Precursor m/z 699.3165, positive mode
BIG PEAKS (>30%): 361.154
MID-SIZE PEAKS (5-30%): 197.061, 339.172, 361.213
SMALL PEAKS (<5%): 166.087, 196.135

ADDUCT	[2M+Na]+
FORMULA	C20H22N2O3
FRAGMENTS	197.061 C13H9O2+
GROUPS	amide, benzene ring
SMILES	CC(=O)N1CCCN(C(=O)c2ccc(Oc3ccccc3)cc2)CC1
INSTRUMENT	Bruker timsTOF Pro 2
COLLISION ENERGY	40 eV
CCS	265.1
